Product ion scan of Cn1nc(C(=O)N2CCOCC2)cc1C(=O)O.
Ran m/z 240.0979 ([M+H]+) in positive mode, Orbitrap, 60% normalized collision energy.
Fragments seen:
<mass_to_charge>42.034 54.034 70.029 70.065 81.045 86.060 92.997 107.013 109.040 114.055 127.050 137.034 153.029 171.040 240.098</mass_to_charge>
<y>17 11 100 6 30 5 5 5 12 30 10 14 7 22 29</y>
<ion>"C2H4N+" "C3H4N+" "C3H4NO+" "C4H8N+" "C4H5N2+" "C4H8NO+" "" "" "C5H5N2O+" "C5H8NO2+" "C5H7N2O2+" "C6H5N2O2+" "C6H5N2O3+" "" "C10H14N3O4+"</ion>
